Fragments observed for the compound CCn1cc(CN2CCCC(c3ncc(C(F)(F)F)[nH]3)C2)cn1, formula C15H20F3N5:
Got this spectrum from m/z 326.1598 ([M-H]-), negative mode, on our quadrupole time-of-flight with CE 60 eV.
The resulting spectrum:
88.0008 0.03
141.0268 0.07 <C6H3F2N2->
148.0255 0.08 <C5H3F3N2->
161.0334 1.00 <C6H4F3N2->
174.0400 0.03 <C7H5F3N2->
216.0756 0.05 <C9H9F3N3->
218.0914 0.08 <C9H11F3N3->
Ion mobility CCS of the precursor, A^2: 171.9
